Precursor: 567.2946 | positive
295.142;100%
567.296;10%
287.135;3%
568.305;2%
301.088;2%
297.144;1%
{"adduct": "[2M+Na]+", "neutral_mass": "272.1525", "formula": "C16H20N2O2", "instrument": "Bruker timsTOF Pro 2", "collision_energy": "20 eV", "ccs": "242.1"}
